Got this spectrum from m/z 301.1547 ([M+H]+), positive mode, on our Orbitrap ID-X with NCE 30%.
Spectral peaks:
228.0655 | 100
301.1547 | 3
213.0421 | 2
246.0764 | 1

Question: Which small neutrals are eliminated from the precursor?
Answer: C4H11N (diethylamine) to 228.0655
Question: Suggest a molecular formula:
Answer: C17H20N2O3
Question: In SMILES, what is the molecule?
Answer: COc1ccccc1Oc1ncccc1C(=O)N(CC)CC
